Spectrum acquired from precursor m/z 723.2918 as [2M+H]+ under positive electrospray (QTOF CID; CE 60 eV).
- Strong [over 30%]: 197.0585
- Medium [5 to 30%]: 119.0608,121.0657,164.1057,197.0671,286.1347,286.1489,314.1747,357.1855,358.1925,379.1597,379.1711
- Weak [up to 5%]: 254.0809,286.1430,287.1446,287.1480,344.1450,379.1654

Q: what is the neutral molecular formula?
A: C21H19N3O3
Q: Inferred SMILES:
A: O=C(CNC(=O)c1ccc(Oc2ccccc2)cc1)NCc1ccncc1
Q: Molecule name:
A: 2-[(4-phenoxyphenyl)formamido]-N-[(pyridin-4-yl)methyl]acetamide
